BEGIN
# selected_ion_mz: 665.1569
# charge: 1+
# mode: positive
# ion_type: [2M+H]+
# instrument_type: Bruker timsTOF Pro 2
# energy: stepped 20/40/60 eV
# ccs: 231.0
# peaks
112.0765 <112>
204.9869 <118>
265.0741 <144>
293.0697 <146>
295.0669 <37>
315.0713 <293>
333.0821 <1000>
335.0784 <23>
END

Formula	C14H15ClF2N2O3
Smiles	O=C1CCCC(CNC(=O)c2cc(Cl)ccc2OC(F)F)N1
